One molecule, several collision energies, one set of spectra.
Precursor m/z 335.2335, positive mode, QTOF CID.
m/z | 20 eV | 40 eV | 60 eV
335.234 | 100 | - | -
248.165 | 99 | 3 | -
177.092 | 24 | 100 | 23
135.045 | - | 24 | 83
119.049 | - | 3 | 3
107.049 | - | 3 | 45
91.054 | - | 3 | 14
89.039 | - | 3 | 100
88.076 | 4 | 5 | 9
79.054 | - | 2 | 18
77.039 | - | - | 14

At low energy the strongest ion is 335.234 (C19H31N2O3+), but at high energy 89.039 (C7H5+) outgrows it.
1. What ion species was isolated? [M+H]+
2. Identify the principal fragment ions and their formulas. 248.165 C15H22NO2+; 177.092 C11H13O2+; 135.045 C8H7O2+; 107.049 C7H7O+; 91.054 C7H7+; 89.039 C7H5+; 79.054 C6H7+; 77.039 C6H5+
3. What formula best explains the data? C19H30N2O3
4. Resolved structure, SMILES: CC(C)OCc1ccc(C(=O)NCC(C)(C)N2CCOCC2)cc1
5. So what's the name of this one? N-[2-methyl-2-(morpholin-4-yl)propyl]-4-[(propan-2-yloxy)methyl]benzamide
